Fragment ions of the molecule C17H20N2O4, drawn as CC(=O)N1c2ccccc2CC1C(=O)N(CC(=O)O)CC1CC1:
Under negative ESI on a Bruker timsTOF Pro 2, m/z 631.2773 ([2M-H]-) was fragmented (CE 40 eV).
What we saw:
[315.135, 100]
[271.145, 35]
[253.134, 2]
[229.135, 27]
[211.125, 2]
[158.061, 81]
[146.060, 2]
[116.051, 5]
CCS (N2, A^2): 251.2
